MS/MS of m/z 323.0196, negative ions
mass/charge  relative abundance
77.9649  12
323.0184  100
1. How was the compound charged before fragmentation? [M-H]-
2. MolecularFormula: C10H16N2O4S3
3. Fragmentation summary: 77.9649 NO2S-
4. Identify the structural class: Organoheterocyclic compounds > Thiophenes > 2,3,5-trisubstituted thiophenes
5. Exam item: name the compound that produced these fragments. dorzolamide
6. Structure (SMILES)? CCNC1CC(C)S(=O)(=O)c2sc(S(N)(=O)=O)cc21
7. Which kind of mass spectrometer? Orbitrap ID-X
8. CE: 20% (normalized)
